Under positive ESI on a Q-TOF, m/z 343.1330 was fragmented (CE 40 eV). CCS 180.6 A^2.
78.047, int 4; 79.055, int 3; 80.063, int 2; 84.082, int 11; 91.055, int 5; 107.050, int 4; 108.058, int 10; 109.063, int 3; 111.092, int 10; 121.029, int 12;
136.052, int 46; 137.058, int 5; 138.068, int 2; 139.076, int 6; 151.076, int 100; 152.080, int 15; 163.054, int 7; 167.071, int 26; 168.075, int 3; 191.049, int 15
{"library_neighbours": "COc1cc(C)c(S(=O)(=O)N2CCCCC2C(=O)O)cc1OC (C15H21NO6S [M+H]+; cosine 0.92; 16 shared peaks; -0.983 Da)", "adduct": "[M+H]+", "neutral_mass": "342.1249", "candidate_formulas": "C15H22N2O5S (+2.3 ppm), C13H27O6PS (-2.6 ppm), C18H18F4O2 (+4.2 ppm), C18H27ClS2 (+4.2 ppm), C21H15FN4 (-6.9 ppm); 74 CHNOPSFCl formulas within 10 ppm", "formula": "C15H22N2O5S", "fragments": "151.076 C9H11O2+; 139.076 C8H11O2+; 136.052 C8H8O2+; 111.092 C6H11N2+; 108.058 C7H8O+; 107.050 C7H7O+; 91.055 C7H7+; 84.082 C5H10N+", "smiles": "COc1cc(C)c(S(=O)(=O)NC2CCCCNC2=O)cc1OC"}
